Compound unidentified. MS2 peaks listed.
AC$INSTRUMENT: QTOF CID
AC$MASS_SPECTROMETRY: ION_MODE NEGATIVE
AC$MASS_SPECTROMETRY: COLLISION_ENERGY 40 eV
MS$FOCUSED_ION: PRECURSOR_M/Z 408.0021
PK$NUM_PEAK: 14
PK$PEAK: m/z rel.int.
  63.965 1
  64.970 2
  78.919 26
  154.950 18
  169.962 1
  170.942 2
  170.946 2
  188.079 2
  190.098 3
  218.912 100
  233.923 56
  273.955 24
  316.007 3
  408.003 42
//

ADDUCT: [M-H]-
NEUTRAL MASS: 409.0096
FRAGMENTS: 273.955 C9H9BrNO2S-, 233.923 C6H5BrNO2S-, 218.912 C6H4BrO2S-, 154.950 C6H4Br-, 78.919 Br-
DIAGNOSTIC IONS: 78.919 = bromide
FORMULA: C16H16BrN3O3S
SMILES: O=C(c1ccccn1)N1CCC(NS(=O)(=O)c2ccc(Br)cc2)C1
